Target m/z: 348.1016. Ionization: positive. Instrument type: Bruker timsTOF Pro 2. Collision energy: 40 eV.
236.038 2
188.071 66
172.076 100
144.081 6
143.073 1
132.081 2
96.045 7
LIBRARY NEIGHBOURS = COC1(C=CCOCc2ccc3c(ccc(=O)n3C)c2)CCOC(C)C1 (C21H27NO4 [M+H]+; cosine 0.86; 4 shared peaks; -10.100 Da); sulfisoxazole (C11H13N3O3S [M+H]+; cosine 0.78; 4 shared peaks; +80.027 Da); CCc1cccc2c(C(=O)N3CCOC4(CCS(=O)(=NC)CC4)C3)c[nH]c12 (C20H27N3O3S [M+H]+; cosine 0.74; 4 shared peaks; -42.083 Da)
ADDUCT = [M+H]+
NEUTRAL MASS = 347.0940
FORMULA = C16H17N3O4S
FRAGMENTS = 172.076 C11H10NO+; 144.081 C10H10N+; 96.045 C5H6NO+
SMILES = Cc1cnc(CNS(=O)(=O)c2cc3c4c(c2)CC(=O)N4CCC3)o1
